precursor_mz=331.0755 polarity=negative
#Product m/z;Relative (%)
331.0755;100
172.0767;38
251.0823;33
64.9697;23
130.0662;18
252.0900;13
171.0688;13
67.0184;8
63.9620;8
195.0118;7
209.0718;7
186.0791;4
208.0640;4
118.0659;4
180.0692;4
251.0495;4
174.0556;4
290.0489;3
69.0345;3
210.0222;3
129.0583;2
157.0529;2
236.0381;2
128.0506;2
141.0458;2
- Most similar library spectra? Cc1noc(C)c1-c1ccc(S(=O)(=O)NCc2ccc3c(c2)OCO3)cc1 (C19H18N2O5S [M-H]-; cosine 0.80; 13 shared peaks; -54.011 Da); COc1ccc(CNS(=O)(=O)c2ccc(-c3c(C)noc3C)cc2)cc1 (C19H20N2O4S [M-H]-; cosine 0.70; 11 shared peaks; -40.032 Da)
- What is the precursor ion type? [M-H]-
- Formulas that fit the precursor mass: C11H14ClF5N4 (+0.2 ppm), C19H13ClN4 (-0.3 ppm), C16H16N2O4S (-0.9 ppm), C13H20ClF3O2S (+0.9 ppm), C11H17ClN6O2S (+1.7 ppm); 46 CHNOPSFCl formulas within 5 ppm
- Assigned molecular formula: C16H16N2O4S
- Translate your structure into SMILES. Cc1onc(C)c1-c1ccc(S(=O)(=O)NCc2ccco2)cc1
- Which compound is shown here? 4-(3,5-DIMETHYL-1,2-OXAZOL-4-YL)-N-[(FURAN-2-YL)METHYL]BENZENE-1-SULFONAMIDE
- Which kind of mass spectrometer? Orbitrap ID-X, MSn scans merged into one pseudo-MS2
- CE: merged NCE 20/40/45/60
